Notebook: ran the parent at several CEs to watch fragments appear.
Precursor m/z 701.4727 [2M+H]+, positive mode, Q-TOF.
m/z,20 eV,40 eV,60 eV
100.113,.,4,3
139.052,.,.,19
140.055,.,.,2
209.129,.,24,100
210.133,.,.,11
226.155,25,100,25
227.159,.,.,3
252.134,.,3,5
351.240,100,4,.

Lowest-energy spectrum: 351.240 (C18H31N4O3+) on top. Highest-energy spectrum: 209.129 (C11H17N2O2+) on top.
Give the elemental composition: C18H30N4O3. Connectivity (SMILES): C(=O)(NCCNC(=O)c1cc(C(CC)CC)no1)NC1CCCCC1.
